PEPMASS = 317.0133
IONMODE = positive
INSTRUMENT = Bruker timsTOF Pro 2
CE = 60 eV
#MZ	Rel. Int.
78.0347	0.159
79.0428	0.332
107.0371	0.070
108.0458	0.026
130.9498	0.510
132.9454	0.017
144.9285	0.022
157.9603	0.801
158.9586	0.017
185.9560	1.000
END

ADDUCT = [M+H]+
FORMULA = C11H13BrN2O4
GROUPS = carboxylic acid, amide, morpholine, aryl bromide
SMILES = Cn1cc(Br)cc1C(=O)N1CCOC(C(=O)O)C1
